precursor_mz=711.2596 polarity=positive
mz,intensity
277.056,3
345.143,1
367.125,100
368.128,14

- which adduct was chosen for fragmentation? [2M+Na]+
- Neutral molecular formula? C16H19F3N2O3
- Which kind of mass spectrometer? Bruker timsTOF Pro 2
- Energy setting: stepped 20/40/60 eV
- Collision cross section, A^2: 248.2
